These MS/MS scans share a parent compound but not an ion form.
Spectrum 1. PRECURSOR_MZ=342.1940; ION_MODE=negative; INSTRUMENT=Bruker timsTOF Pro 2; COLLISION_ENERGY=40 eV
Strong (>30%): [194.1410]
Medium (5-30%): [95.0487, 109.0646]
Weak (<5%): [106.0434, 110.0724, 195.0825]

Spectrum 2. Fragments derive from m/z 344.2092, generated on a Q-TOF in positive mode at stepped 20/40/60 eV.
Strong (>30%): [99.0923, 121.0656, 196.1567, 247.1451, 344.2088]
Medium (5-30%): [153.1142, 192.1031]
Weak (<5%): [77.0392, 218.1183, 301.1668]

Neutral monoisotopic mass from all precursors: 343.2013 from 342.1940 as [M-H]-; 343.2019 from 344.2092 as [M+H]+.
Empirical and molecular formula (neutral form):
C18H25N5O2
Q: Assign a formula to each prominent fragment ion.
from the [M-H]- precursor, 194.1410 C9H16N5-; 109.0646 C7H9O-; 95.0487 C6H7O-
Give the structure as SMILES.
CCc1nc(CN2CCN(C(=O)Cc3ccc(OC)cc3)CC2)n[nH]1
